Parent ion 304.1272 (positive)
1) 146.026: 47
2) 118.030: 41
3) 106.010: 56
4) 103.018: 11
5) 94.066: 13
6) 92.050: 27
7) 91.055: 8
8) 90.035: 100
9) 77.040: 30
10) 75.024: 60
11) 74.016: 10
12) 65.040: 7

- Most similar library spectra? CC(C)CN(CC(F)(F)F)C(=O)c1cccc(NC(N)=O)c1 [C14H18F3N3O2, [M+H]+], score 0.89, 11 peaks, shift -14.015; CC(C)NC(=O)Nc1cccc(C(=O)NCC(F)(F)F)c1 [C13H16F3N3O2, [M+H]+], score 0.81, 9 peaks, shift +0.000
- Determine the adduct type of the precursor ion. [M+H]+
- How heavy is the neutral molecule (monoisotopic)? 303.1195
- Anyone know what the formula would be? C13H16F3N3O2
- Degrees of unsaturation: 6
- Groups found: amide, urea, benzene ring, trifluoromethyl
- Structure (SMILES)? CCCN(CC(F)(F)F)C(=O)c1cccc(NC(N)=O)c1
- Which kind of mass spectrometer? Bruker timsTOF Pro 2
- CE: 60 eV
- CCS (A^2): 164.0
